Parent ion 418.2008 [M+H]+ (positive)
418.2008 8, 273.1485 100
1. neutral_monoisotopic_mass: 417.1940
2. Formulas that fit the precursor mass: C26H27NO4 (-1.2 ppm), C15H29F2N3O8 (+3.0 ppm), C19H33ClN3O3P (-3.1 ppm), C19H32FN3O2S2 (+3.7 ppm); 53 CHNOPSFCl formulas within 5 ppm
3. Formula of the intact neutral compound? C26H27NO4
4. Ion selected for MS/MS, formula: C26H28NO4+
5. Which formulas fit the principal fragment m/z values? 273.1485 C17H21O3+
6. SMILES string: c1c(C2C3=C(CC(C)(C)CC3=O)OC3=C2C(=O)CC(C)(C)C3)c(=O)[nH]c2ccccc12
7. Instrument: Orbitrap ID-X
8. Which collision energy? NCE 30%
